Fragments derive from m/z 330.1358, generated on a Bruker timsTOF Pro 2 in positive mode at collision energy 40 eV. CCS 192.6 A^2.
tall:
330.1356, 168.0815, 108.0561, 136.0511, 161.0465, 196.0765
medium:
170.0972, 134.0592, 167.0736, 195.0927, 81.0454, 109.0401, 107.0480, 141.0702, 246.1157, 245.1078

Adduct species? [M+H]+. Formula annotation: C19H15N5O. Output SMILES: Cc1cccc(-c2cncc(C(=O)Nc3ccc4nncn4c3)c2)c1.
